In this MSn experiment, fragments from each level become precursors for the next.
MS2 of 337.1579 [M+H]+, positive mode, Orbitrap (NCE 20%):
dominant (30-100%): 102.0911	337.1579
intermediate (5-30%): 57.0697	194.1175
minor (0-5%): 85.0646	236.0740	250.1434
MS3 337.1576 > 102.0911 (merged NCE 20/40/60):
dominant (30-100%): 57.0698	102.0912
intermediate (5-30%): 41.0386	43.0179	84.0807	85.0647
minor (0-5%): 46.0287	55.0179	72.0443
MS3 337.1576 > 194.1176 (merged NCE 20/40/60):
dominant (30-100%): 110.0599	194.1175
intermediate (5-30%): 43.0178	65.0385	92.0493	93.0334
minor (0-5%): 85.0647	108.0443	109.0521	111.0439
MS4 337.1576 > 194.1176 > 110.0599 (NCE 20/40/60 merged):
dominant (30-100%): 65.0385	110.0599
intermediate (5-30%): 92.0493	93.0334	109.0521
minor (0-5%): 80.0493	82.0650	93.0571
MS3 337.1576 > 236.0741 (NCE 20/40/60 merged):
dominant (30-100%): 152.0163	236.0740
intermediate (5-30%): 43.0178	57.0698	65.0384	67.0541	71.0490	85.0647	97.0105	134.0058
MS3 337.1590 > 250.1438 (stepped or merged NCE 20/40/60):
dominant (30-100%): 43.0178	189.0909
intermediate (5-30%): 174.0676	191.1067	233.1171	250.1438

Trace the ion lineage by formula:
C17H25N2O3S+ -(C12H13NO2S)-> C5H12NO+
C17H25N2O3S+ -(C6H9NOS)-> C11H16NO2+ -(C5H8O)-> C6H8NO+
C17H25N2O3S+ -(C5H11NO)-> C12H14NO2S+
Formula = C17H24N2O3S
Name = 2,2-dimethyl-N-{[4-(tetrahydrofuran-2-ylmethoxy)phenyl]carbamothioyl}propanamide
Smiles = CC(C)(C)C(=O)NC(=S)Nc1ccc(OCC2CCCO2)cc1
